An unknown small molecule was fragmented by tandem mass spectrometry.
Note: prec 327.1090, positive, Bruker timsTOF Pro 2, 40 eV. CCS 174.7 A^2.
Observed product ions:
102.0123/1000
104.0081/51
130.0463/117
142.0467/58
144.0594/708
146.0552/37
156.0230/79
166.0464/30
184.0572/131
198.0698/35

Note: [M+H]+ assumed; M = 327.1090 - 1.0073 = 326.1017 Da.
Taking C14H16F2N4OS from the 64 candidates at 10 ppm (+1.3 ppm error, RDBE 8).
Assign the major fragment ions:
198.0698 C8H12N3OS+, loss of C6H5F2N
184.0572 C9H8F2NO+, loss of C5H9N3S
166.0464 C9H6F2N+, loss of C5H11N3OS
156.0230 C5H6N3OS+, loss of C9H11F2N
144.0594 C5H10N3S+, loss of C9H7F2NO
142.0467 C7H6F2N+, loss of C7H11N3OS
130.0463 C6H6F2N+, loss of C8H11N3OS
102.0123 C2H4N3S+, loss of C12H13F2NO
Parts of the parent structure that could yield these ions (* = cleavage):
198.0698 *C(=O)CCSc1nncn1C(C)C
184.0572 *CCC(=O)Nc1cc(F)cc(F)c1
156.0230 *C(=O)CCSc1nncn1*
144.0594 *Sc1nncn1C(C)C
Confirmed: CC(C)n1cnnc1SCCC(=O)Nc1cc(F)cc(F)c1 (C14H16F2N4OS).
